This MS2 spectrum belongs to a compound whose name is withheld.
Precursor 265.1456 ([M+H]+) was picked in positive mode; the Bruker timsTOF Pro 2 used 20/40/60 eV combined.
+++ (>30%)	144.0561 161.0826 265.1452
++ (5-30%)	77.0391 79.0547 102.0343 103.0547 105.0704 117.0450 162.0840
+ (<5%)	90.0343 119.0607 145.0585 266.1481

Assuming [M+H]+, what neutral mass results? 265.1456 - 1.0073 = 264.1383 Da.
14 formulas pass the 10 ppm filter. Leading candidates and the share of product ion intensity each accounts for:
C13H17FN4O -1.2 ppm, 97%
C16H16N4 +3.1 ppm, 94%
C15H21ClN2 -3.8 ppm, 31%
C15H20O4 +8.2 ppm, 19%
C13H20N4S -9.6 ppm, 94%
Tie-break: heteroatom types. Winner C16H16N4 (+3.1 ppm, RDBE 11); runner-up C13H17FN4O needs more element kinds.
Explained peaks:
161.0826 C8H9N4+, loss of C8H8
144.0561 C8H6N3+, loss of C8H11N
105.0704 C8H9+, loss of C8H8N4
103.0547 C8H7+, loss of C8H10N4
102.0343 C7H4N+, loss of C9H13N3
79.0547 C6H7+, loss of C10H10N4
77.0391 C6H5+, loss of C10H12N4; phenyl
Compound: c1ccc2c(NC(C)c3ccccc3)nc(N)nc2c1; Formula: C16H16N4
